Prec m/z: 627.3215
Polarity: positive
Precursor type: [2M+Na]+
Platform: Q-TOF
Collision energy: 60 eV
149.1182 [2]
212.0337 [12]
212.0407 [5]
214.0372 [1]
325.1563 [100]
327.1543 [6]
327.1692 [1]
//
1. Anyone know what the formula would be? C14H26N2O3S
2. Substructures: sulfone; urea
3. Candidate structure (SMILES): CC(N(C)C(=O)NCC1CCS(=O)(=O)CC1)C1(C)CC1
